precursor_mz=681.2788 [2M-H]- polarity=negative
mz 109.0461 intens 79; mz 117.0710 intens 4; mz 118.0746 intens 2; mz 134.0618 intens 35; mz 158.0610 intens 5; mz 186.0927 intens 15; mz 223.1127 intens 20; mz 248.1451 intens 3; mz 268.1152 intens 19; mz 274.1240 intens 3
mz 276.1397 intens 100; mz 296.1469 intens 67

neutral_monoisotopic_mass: 341.1427
Provide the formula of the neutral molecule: C20H20FNO3
Main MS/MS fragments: 276.1397 C19H18NO-; 186.0927 C12H12NO-; 158.0610 C10H8NO-; 117.0710 C9H9-; 109.0461 C7H6F-
Proper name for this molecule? 2-[3-({1-[(3-fluorophenyl)methyl]cyclobutyl}carbamoyl)phenyl]acetic acid
2D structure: O=C(O)Cc1cccc(C(=O)NC2(Cc3cccc(F)c3)CCC2)c1
Instrument: Bruker timsTOF Pro 2
CE: 60 eV
CCS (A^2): 249.7
